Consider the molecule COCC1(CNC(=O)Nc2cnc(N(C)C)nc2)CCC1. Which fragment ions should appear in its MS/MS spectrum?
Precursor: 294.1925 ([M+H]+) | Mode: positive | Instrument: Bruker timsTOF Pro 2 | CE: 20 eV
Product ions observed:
m/z 81.071 : 50 [C6H9+]; 98.097 : 44 [C6H12N+]; 130.123 : 92 [C7H16NO+]; 139.098 : 57 [C6H11N4+]; 165.078 : 999 [C7H9N4O+]; 224.140 : 67; 294.193 : 893 [C14H24N5O2+].
